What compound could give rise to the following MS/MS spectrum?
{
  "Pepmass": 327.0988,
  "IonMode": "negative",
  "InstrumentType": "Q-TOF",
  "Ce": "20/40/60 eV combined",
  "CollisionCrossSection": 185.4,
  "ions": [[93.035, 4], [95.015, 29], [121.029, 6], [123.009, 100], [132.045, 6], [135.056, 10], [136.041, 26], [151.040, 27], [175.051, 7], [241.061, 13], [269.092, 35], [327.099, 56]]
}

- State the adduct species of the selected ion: [M-H]-
- Deduce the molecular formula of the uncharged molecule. C17H16N2O5
- Which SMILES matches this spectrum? NC(=O)c1ccc(NC(=O)COc2ccc3c(c2)OCCO3)cc1
